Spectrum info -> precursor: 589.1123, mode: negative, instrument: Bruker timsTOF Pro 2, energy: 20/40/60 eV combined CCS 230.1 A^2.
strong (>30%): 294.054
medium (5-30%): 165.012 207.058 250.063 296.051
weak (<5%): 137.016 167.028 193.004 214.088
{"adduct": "[2M-H]-", "formula": "C14H14ClNO4", "fragments": "294.054 C14H13ClNO4-, 250.063 C13H13ClNO2-, 165.012 C9H6ClO-", "groups": "carboxylic acid; amide; benzene ring; furan; aryl chloride", "smiles": "C(=O)(O)C(C)(C)NC(=O)c1oc2c(Cl)cccc2c1C"}
